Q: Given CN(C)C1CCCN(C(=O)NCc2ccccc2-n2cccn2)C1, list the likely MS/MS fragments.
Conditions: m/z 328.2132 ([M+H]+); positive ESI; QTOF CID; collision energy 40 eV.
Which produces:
**MAJOR, above 30% of base peak** 84.081,157.077
**MODERATE, 5-30%** 129.139,130.065
**MINOR, below 5%** 112.076,117.058,127.124,155.118,200.082
